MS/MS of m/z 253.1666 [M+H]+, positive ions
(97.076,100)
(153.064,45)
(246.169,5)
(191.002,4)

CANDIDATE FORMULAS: C9H21FN4O3 (-1.8 ppm), C12H20N4O2 (+2.8 ppm), C7H21ClN8 (+6.2 ppm); 6 CHNOPSFCl formulas within 10 ppm
FORMULA: C12H20N4O2
PRECURSOR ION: C12H21N4O2+
FRAGMENTS: 153.064 C7H9N2O2+, 97.076 C5H9N2+
GROUPS: amide, secondary amine, piperazine
SMILES: Cc1noc(CCCC(=O)N2CCNCC2C)n1
INSTRUMENT: Bruker timsTOF Pro 2
COLLISION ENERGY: 40 eV
CCS: 177.4
